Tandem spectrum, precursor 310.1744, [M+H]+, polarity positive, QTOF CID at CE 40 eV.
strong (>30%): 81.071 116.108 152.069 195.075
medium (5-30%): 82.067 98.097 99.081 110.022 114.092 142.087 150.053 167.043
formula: C13H22F3N3O2
smiles: CC1CCN(C(=O)NC2CCN(CC(F)(F)F)C2)C1CO
